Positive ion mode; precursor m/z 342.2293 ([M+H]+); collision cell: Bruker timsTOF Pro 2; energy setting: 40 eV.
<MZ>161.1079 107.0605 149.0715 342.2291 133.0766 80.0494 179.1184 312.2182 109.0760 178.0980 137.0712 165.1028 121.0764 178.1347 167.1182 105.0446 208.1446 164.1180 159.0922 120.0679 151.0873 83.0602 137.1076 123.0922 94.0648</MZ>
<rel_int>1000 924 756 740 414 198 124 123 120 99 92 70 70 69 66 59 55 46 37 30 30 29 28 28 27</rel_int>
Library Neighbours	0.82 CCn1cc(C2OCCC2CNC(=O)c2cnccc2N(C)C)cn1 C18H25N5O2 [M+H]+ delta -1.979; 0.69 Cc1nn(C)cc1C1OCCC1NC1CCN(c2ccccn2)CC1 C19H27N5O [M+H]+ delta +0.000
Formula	C19H27N5O
Fragments	161.1079 C10H13N2+, 149.0715 C8H9N2O+, 107.0605 C6H7N2+
Smiles	Cc1nn(C)cc1C1OCCC1NC1CCN(c2ccncc2)CC1
